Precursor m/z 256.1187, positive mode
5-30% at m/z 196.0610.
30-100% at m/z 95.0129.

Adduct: [M+H]+
Candidate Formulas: C12H17NO5 (+2.9 ppm), C7H18ClN5O3 (+6.3 ppm), C10H14FN5O2 (-6.8 ppm), C11H18N3O2P (-8.8 ppm), C12H18ClN3O (-9.5 ppm); 12 CHNOPSFCl formulas within 10 ppm
Formula: C12H17NO5
Fragments: 196.0610 C9H10NO4+, 95.0129 C5H3O2+
Smiles: CCOC(=O)CN(CCOC)C(=O)c1ccoc1
Name: ethyl 2-[1-(furan-3-yl)-N-(2-methoxyethyl)formamido]acetate
Instrument: Bruker timsTOF Pro 2
Collision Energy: 40 eV
Ccs: 152.0
